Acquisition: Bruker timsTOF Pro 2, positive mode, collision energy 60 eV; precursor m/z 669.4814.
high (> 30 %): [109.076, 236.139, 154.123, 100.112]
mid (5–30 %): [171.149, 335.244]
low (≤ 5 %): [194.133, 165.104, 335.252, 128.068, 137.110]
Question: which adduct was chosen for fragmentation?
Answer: [2M+H]+
Question: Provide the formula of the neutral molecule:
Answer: C18H30N4O2
Question: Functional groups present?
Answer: amide; piperidine; pyrazole
Question: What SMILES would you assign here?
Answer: C(=O)(CCNC(=O)C(C)Cc1c(C)n[nH]c1C)N1CCCCC1C
